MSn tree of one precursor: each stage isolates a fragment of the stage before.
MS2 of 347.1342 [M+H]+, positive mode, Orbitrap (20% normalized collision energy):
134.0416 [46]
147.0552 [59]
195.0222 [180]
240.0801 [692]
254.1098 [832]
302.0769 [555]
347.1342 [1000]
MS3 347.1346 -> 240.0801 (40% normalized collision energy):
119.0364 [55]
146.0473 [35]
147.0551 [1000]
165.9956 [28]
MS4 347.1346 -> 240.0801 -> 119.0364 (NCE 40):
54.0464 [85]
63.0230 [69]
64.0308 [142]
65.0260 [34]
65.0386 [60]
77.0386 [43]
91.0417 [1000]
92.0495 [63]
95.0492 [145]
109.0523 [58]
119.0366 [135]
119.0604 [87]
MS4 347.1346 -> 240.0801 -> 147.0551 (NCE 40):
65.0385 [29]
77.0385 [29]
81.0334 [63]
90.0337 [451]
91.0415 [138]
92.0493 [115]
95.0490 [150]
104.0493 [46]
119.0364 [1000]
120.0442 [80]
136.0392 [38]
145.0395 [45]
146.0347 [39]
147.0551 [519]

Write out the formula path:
C14H21F2N4O2S+ -(C4H7F2N)-> C10H14N3O2S+ -(C3H9N2OS)-> C7H5NO+
C14H21F2N4O2S+ -(C4H7F2N)-> C10H14N3O2S+ -(C2H7NOS)-> C8H7N2O+
Question: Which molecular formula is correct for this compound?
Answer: C14H20F2N4O2S
Question: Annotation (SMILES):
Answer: c1(S(=O)(=NC)N(C)C)ccc(NC(=O)N2CCC(F)(F)C2)cc1
Question: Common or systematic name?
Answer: 3,3-difluoro-N-[4-(trimethyl-S-aminosulfonimidoyl)phenyl]pyrrolidine-1-carboxamide
